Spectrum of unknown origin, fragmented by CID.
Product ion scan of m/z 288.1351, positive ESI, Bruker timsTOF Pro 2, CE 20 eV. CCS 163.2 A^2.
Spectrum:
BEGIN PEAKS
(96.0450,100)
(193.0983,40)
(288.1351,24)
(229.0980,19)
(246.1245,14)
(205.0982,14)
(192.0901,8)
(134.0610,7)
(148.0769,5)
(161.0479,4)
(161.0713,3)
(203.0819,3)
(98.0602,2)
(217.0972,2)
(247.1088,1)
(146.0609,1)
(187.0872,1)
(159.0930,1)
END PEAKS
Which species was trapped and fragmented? [M+H]+. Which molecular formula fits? C15H17N3O3. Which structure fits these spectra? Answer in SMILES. CNC(=O)C1CN(Cc2cnc(C)o2)c2ccccc2O1. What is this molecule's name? N-methyl-4-[(2-methyl-1,3-oxazol-5-yl)methyl]-3,4-dihydro-2H-1,4-benzoxazine-2-carboxamide.
